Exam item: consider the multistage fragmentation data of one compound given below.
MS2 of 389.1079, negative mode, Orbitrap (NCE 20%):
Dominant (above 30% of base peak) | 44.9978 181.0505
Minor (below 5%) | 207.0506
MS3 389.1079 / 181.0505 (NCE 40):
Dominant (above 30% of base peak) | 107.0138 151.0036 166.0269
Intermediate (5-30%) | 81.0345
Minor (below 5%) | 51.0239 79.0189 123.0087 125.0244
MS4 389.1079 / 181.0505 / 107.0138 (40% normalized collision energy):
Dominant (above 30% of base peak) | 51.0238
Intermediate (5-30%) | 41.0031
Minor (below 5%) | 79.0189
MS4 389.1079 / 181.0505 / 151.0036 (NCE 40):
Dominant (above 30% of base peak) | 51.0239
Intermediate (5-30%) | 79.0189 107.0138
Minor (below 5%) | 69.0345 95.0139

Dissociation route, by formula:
C16H21O11-, minus C7H12O7 gives C9H9O4-, minus C3H6O2 gives C6H3O2-
C16H21O11-, minus C7H12O7 gives C9H9O4-, minus C2H6 gives C7H3O4-
1. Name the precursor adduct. [M+HCOO]-
2. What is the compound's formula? C15H20O9
3. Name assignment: Methyl vanillate glucoside
4. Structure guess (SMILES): COC(=O)c1ccc(OC2OC(CO)C(O)C(O)C2O)c(OC)c1
